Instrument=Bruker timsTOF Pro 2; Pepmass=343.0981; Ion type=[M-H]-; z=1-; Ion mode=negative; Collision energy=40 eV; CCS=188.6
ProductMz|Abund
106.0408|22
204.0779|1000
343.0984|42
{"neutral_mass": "344.1055", "precursor_ion": "C15H15N6O2S-", "formula": "C15H16N6O2S", "rdbe": "11", "groups": "urea; furan; pyrazole", "smiles": "Cc1[nH]ncc1-c1nnc(NC(=O)N2CCCc3occc3C2)s1", "name": "N-[5-(5-methyl-1H-pyrazol-4-yl)-1,3,4-thiadiazol-2-yl]-4H,5H,6H,7H,8H-furo[3,2-c]azepine-5-carboxamide"}
